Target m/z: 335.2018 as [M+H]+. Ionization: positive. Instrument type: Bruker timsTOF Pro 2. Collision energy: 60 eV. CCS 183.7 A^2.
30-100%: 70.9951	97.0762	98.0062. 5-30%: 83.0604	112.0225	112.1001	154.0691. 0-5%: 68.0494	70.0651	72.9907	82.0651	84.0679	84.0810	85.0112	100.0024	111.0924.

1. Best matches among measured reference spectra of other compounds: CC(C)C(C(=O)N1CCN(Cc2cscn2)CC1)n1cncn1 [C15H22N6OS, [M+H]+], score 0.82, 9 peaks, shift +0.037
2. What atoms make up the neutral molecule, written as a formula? C16H26N6S
3. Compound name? 1-[(2-tert-butyl-1,3-thiazol-4-yl)methyl]-4-[2-(1H-1,2,4-triazol-1-yl)ethyl]piperazine
4. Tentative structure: CC(C)(C)c1nc(CN2CCN(CCn3cncn3)CC2)cs1
